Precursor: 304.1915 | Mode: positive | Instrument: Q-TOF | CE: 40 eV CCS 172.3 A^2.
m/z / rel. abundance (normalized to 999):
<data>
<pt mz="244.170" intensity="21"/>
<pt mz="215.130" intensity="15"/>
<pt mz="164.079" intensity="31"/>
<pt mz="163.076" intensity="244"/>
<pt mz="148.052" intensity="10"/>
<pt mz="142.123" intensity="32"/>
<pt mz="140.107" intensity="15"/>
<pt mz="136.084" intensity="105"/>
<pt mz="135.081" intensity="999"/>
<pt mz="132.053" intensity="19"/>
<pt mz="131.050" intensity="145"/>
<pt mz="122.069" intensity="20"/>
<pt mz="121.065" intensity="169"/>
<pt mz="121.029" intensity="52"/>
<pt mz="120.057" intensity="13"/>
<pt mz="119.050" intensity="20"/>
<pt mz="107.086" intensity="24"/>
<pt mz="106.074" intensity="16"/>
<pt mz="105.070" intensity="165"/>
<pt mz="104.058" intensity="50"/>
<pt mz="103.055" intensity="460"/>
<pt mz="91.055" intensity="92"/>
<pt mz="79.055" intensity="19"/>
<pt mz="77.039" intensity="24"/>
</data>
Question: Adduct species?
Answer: [M+H]+
Question: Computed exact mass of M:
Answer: 303.1834
Question: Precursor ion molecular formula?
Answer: C18H26NO3+
Question: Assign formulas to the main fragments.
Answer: 163.076 C10H11O2+; 135.081 C9H11O+; 121.065 C8H9O+; 105.070 C8H9+; 103.055 C8H7+
Question: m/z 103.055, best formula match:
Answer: C8H7+
Question: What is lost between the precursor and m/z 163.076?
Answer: C8H15NO
Question: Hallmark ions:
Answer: 91.055 = benzyl/tropylium; 77.039 = phenyl
Question: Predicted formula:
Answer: C18H25NO3
Question: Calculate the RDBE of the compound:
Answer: 7
Question: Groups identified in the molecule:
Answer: ester; methoxy; tertiary amine; benzene ring; piperidine
Question: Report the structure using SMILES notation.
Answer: COC(=O)C(c1ccccc1C)N1CCC2OCCCC2C1
Question: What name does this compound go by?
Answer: methyl 2-(2-methylphenyl)-2-{octahydro-2H-pyrano[3,2-c]pyridin-6-yl}acetate
